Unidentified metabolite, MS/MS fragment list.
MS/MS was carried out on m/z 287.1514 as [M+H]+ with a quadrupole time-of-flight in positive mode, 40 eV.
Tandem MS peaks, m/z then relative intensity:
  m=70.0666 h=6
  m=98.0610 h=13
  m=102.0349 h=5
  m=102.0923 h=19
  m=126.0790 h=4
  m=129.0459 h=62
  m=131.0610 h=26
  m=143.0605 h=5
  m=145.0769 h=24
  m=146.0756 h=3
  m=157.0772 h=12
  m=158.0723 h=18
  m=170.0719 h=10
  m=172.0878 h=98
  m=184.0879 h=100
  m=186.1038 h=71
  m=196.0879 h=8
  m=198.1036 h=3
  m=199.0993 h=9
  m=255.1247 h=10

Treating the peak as [M+H]+ leaves a neutral of 287.1514 - 1.0073 = 286.1441 Da.
At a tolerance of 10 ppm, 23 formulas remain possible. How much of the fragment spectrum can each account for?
C13H23N2O3P -1.8 ppm, 72%
C15H18N4O2 +4.0 ppm, 99%
C8H15FN10O +9.4 ppm, 87%
C12H19F5N2 -9.5 ppm, 64%
Fragment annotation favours C15H18N4O2, with a +4.0 ppm error and RDBE of 9.
So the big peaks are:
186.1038 C11H12N3+, loss of C4H7NO2
184.0879 C11H10N3+, loss of C4H9NO2
172.0878 C10H10N3+, loss of C5H9NO2
158.0723 C9H8N3+, loss of C6H11NO2
131.0610 C8H7N2+, loss of C7H12N2O2
129.0459 C8H5N2+, loss of C7H14N2O2
102.0923 C5H12NO+, loss of C10H7N3O
Final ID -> N1(c2cnc3ccccc3n2)CCN(CCOC)C(=O)C1 | C15H18N4O2
